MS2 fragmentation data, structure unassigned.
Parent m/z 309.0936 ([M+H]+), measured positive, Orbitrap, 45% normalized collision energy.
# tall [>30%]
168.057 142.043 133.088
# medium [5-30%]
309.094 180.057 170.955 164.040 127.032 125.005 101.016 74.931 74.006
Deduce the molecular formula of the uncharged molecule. C14H17ClN4S. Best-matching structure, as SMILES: Cc1nsc(N2CCN(c3cc(Cl)ccc3C)CC2)n1.
